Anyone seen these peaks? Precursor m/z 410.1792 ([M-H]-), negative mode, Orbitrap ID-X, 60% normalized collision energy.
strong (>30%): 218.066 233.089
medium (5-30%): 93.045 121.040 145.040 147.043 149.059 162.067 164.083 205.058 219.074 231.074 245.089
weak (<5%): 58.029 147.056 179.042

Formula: C22H23F2N5O
Smiles: c1ccc(C(=O)N(C)C)c(N2CCC(c3ncc(-c4ccc(F)c(F)c4)[nH]3)CC2)n1
